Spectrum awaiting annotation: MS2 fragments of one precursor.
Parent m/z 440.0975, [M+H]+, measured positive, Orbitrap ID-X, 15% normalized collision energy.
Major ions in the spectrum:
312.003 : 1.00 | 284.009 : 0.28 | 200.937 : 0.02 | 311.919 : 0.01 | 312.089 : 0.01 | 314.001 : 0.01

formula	C19H23BrFN3O3
smiles	CC1CCNC(=O)C1NC(=O)C1CCCCN1C(=O)c1ccc(Br)c(F)c1
